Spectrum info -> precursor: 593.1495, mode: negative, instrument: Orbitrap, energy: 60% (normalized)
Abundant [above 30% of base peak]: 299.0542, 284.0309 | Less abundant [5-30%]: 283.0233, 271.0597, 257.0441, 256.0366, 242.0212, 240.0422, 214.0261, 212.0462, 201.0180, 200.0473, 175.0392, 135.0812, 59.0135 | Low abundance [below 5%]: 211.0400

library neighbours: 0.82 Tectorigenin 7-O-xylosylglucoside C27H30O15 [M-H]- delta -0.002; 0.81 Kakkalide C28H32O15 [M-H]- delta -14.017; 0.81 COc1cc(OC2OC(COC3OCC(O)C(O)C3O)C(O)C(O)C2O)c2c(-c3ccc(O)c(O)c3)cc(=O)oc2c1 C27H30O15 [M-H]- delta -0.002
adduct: [M-H]-
candidate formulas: C28H30F3N2O5PS (+0.4 ppm), C16H38Cl2FN6O8PS (-0.5 ppm), C27H30O15 (-2.9 ppm), C27H28Cl2N10S (-4.8 ppm); 452 CHNOPSFCl formulas within 5 ppm
formula: C27H30O15
fragments: 299.0542 C16H11O6-, 284.0309 C15H8O6-, 283.0233 C15H7O6-, 271.0597 C15H11O5-, 257.0441 C14H9O5-, 256.0366 C14H8O5-, 240.0422 C14H8O4-, 201.0180 C11H5O4-
class: Phenylpropanoids and polyketides > Coumarins and derivatives > Coumarin glycosides
smiles: COc1cc(OC2OC(COC3OCC(O)(CO)C3O)C(O)C(O)C2O)c2c(-c3ccc(O)c(O)c3)cc(=O)oc2c1
reported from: Hintonia standleyana, Hintonia latiflora
